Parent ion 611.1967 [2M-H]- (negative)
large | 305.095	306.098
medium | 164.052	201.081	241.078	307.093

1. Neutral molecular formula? C15H15FN2O4
2. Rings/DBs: 9
3. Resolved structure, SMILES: Cc1nc(C)c(C(=O)N(CC(=O)O)Cc2ccc(F)cc2)o1
4. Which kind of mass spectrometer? Bruker timsTOF Pro 2
5. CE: 20/40/60 eV combined
6. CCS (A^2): 242.3
